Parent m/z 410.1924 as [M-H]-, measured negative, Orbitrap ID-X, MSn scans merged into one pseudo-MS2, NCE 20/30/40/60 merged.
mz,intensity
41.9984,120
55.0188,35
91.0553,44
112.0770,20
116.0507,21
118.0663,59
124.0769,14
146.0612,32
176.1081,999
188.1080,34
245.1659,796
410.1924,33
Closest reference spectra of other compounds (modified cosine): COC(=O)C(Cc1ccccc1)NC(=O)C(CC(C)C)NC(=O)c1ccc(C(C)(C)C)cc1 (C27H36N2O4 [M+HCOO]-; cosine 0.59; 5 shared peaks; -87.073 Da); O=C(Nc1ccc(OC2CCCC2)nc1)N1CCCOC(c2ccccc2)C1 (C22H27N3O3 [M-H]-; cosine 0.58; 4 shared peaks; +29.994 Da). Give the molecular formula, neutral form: C23H29N3O2S. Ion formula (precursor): C23H28N3O2S-. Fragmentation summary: 245.1659 C15H21N2O-; 176.1081 C11H14NO-; 118.0663 C8H8N-; 91.0553 C7H7-; 41.9984 CNO-. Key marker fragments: 41.9984 = cyanate. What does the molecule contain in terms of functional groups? amide; urea; thioether; benzene ring; piperidine. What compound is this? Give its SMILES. CSc1cccc(NC(=O)N2CCCC(C)(C(=O)NCc3ccc(C)cc3)C2)c1. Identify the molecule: 3-METHYL-N3-[(4-METHYLPHENYL)METHYL]-N1-[3-(METHYLSULFANYL)PHENYL]PIPERIDINE-1,3-DICARBOXAMIDE.
